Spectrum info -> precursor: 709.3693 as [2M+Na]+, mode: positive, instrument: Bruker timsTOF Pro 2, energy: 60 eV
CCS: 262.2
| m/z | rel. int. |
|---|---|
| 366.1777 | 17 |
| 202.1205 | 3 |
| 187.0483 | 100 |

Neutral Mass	343.1896
Formula	C19H25N3O3
Precursor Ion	C38H50N6NaO6+
Fragments	202.1205 C11H17NNaO+; 187.0483 C8H8N2NaO2+
Smiles	Cc1ccc(C2CC(C)CCN2C(=O)Nc2c(C)ccn(C)c2=O)o1
